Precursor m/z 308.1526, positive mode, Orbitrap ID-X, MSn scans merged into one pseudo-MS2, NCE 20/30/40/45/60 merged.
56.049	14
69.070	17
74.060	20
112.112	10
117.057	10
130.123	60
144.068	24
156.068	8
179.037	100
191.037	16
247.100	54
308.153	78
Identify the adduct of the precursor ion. [M+H]+. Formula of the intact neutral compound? C16H22ClN3O. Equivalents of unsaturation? 7. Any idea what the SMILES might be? CC(CCCNCCO)Nc1ccnc2cc(Cl)ccc12. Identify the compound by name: Cletoquine.
